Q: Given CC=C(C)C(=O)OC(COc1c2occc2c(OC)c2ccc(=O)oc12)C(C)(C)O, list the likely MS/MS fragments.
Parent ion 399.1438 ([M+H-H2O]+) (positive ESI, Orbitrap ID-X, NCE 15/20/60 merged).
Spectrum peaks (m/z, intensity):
55.0543 ... 28 <C4H7+>, 83.0492 ... 23 <C5H7O+>, 91.0543 ... 4, 167.1071 ... 16 <C10H15O2+>, 175.0395 ... 41 <C10H7O3+>, 188.0110 ... 12 <C10H4O4+>, 203.0344 ... 26 <C11H7O4+>, 231.0293 ... 100 <C12H7O5+>, 233.0448 ... 4 <C12H9O5+>, 299.0922 ... 35 <C17H15O5+>, 317.1026 ... 4 <C17H17O6+>, 399.1450 ... 15 <C22H23O7+>
